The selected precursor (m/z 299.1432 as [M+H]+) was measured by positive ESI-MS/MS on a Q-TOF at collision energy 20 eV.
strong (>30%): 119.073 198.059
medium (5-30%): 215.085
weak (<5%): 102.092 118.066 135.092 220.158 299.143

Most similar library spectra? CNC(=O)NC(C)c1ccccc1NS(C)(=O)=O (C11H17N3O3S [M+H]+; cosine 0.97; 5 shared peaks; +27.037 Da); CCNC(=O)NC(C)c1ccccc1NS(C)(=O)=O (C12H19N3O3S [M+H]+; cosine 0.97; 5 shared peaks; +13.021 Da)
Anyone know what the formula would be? C14H22N2O3S
Proposed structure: CC(C)CC(=O)NC(C)c1ccccc1NS(C)(=O)=O
